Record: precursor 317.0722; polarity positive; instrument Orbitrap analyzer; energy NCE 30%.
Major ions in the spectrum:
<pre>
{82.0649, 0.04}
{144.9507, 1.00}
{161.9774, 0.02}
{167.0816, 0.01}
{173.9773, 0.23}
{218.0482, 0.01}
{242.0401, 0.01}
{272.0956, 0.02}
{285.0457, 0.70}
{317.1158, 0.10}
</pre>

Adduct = [M+H]+
Fragments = 285.0457 C12H14ClN2O2S+, 173.9773 C6H5ClNOS+, 144.9507 C5H2ClOS+, 82.0649 C5H8N+
Formula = C13H17ClN2O3S
Groups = amide; methoxy; carbamate; piperidine; thiophene; aryl chloride
Smiles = COC(=O)N1CCC(CNC(=O)c2ccc(Cl)s2)CC1
